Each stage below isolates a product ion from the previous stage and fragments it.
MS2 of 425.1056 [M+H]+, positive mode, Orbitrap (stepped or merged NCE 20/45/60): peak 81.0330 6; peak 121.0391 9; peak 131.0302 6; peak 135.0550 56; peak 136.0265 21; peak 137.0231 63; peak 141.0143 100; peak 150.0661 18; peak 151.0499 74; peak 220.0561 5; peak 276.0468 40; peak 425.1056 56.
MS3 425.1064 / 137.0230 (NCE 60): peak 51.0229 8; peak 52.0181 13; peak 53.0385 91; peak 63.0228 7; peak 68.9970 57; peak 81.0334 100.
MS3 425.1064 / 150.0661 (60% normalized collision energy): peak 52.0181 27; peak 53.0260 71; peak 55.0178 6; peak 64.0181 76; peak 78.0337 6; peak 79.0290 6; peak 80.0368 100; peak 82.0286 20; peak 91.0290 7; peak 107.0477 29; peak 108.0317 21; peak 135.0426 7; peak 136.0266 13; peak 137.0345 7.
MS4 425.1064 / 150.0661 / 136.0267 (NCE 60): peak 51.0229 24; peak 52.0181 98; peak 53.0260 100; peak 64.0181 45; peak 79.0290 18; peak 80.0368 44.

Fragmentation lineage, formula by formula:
C21H15F2N4O4+, minus C14H7F2NO3 gives C7H8N3O+
Q: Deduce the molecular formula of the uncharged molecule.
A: C21H14F2N4O4
Q: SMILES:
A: COc1ccc(-c2noc(-c3ccc(NC(=O)c4cc(F)cc(F)c4)cc3O)n2)cn1
